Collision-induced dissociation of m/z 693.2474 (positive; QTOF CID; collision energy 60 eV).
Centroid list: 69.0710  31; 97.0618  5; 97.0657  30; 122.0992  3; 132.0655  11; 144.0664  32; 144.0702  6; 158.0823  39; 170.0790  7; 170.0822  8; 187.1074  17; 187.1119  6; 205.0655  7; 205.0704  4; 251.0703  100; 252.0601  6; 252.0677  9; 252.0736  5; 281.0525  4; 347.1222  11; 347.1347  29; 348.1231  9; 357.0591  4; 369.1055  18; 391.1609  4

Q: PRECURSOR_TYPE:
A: [2M+H]+
Q: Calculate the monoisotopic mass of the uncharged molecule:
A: 346.1199
Q: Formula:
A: C14H22N2O6S
Q: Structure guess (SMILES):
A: O=C(O)C1CN(S(=O)(=O)C2CN(C(=O)C3CCCC3)C2)CCO1
